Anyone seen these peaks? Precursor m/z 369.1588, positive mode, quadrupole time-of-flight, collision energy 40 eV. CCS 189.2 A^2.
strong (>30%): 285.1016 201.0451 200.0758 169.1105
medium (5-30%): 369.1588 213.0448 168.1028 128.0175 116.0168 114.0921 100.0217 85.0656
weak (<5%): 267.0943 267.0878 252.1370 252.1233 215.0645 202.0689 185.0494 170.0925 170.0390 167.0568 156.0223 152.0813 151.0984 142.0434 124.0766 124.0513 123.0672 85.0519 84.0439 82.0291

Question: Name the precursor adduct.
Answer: [M+H]+
Question: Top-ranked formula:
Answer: C16H24N4O4S
Question: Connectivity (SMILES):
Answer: O=C1C(Sc2n[nH]c(=O)n2CC2CCCO2)CCN1C1CCOCC1
